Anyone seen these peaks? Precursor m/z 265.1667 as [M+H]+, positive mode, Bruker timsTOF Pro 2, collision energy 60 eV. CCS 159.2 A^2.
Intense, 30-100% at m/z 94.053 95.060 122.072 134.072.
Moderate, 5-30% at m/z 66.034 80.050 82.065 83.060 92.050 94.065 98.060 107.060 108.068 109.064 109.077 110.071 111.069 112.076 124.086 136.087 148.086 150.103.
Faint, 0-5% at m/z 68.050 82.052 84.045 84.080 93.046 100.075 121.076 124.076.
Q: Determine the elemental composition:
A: C13H20N4O2
Q: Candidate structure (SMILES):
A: Cc1cc(N2CCN3CCOCC3(CO)C2)ncn1
